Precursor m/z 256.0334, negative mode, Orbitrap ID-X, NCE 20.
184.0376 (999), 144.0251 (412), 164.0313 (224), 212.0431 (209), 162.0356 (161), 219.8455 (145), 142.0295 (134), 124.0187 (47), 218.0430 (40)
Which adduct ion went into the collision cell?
[M-H]-
Monoisotopic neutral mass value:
257.0412
What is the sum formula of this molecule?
C10H6F3N3O2
What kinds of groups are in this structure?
carboxylic acid, benzene ring, trifluoromethyl
SMILES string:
O=C(O)c1nnn(-c2ccccc2)c1C(F)(F)F
